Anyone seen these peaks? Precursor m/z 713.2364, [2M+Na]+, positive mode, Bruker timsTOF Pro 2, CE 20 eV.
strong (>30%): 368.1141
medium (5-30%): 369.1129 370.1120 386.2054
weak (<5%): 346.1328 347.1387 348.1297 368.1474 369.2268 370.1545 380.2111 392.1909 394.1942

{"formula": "C18H20ClN3O2"}
